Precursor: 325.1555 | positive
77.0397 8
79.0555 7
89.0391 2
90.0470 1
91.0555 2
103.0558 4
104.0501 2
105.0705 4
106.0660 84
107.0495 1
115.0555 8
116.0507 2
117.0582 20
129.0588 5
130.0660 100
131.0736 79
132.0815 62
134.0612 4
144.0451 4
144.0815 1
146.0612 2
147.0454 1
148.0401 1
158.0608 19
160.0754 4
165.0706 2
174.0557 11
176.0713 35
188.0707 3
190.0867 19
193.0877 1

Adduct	[M+H]+
Neutral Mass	324.1474
Formula	C19H20N2O3
Groups	ester, amide, methoxy, aniline nitrogen, benzene ring
Smiles	COC(=O)c1cccc2c1CCCN2Cc1ccc(C(N)=O)cc1
Instrument	Bruker timsTOF Pro 2
Collision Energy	60 eV
Ccs	182.6
